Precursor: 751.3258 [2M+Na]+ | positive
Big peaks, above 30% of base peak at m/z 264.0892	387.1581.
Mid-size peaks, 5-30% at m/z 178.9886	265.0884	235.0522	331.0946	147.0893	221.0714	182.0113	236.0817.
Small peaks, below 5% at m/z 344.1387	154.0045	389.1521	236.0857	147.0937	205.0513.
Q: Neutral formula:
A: C16H24N6O2S
Q: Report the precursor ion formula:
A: C32H48N12NaO4S2+
Q: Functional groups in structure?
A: amide; thioether
Q: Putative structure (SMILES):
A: CC(C)(C)c1cc(NC(=O)CSc2nnnn2C2CCCCC2)on1
Q: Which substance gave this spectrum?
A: N-(3-tert-butyl-1,2-oxazol-5-yl)-2-[(1-cyclohexyl-1H-1,2,3,4-tetrazol-5-yl)sulfanyl]acetamide
Q: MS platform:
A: Bruker timsTOF Pro 2
Q: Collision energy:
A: 60 eV
Q: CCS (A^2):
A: 266.3
